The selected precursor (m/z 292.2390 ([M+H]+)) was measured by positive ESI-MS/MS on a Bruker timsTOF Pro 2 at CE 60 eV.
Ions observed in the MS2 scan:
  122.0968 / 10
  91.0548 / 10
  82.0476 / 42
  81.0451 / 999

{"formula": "C17H29N3O", "smiles": "CC(C)n1nccc1CN1CCCC1C1CCCCC1O"}
